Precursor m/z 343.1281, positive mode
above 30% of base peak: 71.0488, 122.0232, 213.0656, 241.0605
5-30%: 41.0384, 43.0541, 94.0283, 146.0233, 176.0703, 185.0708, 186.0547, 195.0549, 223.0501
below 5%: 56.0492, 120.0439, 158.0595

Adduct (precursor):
[M+H]+
Provide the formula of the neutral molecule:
C18H18N2O5
What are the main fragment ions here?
241.0605 C13H9N2O3+; 213.0656 C12H9N2O2+; 122.0232 C6H4NO2+
Degree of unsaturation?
11
Which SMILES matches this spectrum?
COC(=O)c1ccccc1NC(=O)c1ccnc(OC2CCOC2)c1
MS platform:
Orbitrap ID-X
Energy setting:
60% (normalized)
